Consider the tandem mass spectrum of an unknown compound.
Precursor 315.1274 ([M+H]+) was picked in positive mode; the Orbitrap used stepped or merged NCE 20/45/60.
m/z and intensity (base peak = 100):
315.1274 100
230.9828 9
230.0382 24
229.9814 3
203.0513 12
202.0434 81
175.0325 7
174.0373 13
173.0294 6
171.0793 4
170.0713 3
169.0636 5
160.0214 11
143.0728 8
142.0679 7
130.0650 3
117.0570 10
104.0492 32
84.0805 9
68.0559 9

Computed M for [M+H]+: 315.1274 - 1.0073 = 314.1201
23 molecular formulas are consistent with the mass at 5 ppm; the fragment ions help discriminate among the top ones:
C16H18N4OS 0.0 ppm, 92%
C15H20ClFN2O2 +1.2 ppm, 73%
C9H15FN10S +4.9 ppm, 82%
Looks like C16H18N4OS is the answer: fragments fit, 0.0 ppm, RDBE 10.
Can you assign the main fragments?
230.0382 C11H8N3OS+, loss of piperidine (C5H11N)
202.0434 C10H8N3S+, loss of C6H11NO
142.0679 C7H12NS+, loss of C9H7N3O
84.0805 C5H10N+, loss of C11H9N3OS; tetrahydropyridinium (piperidine type)
Verdict: C1CCCCN1C(=O)CSc1ccc(-c2ccncc2)nn1 (formula C16H18N4OS).
